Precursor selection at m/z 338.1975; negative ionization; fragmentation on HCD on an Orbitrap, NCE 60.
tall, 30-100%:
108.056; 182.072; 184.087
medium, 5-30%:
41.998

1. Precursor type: [M-H]-
2. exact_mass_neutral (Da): 339.2059
3. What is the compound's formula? C19H25N5O
4. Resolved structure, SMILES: Cc1ccc(Nc2cccc(C(=O)NCC3(C)CCNCC3)c2)nn1
5. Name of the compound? N-[(4-methylpiperidin-4-yl)methyl]-3-[(6-methylpyridazin-3-yl)amino]benzamide
